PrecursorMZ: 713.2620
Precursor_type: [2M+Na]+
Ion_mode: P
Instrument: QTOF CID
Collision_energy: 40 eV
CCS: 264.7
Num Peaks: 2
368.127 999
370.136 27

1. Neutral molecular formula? C22H19NO3
2. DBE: 14
